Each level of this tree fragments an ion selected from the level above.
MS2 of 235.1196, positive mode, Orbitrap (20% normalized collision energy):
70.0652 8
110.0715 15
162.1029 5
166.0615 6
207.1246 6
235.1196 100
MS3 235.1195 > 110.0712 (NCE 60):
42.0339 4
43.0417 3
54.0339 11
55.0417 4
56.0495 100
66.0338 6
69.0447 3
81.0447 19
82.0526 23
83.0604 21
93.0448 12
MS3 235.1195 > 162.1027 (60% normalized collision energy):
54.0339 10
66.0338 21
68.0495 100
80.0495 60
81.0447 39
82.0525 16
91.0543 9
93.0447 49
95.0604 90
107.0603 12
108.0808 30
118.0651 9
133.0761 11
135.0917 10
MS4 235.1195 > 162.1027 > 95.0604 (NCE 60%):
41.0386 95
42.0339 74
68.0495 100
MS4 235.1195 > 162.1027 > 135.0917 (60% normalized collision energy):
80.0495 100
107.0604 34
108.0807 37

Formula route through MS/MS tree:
C11H15N4O2+ -(C6H7NO2)-> C5H8N3+
C11H15N4O2+ -(C2H3NO2)-> C9H12N3+ -(C4H5N)-> C5H7N2+
C11H15N4O2+ -(C2H3NO2)-> C9H12N3+ -(CHN)-> C8H11N2+
1. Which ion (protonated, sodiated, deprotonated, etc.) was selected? [M+H]+
2. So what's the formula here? C11H14N4O2
3. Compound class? Carboxylic acids and derivatives / Amino acids, peptides, and analogues
4. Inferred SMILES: [nH]1cncc1CC1NC(=O)C2CCCN2C1=O
5. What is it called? Cyclo(his-pro)
